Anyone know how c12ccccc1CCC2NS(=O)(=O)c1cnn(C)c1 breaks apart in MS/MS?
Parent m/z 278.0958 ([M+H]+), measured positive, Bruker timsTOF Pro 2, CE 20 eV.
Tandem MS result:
Low abundance: 117.0702
Less abundant: 278.0953,83.0605,164.0301
Abundant: 162.0340
Ion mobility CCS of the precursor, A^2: 160.4
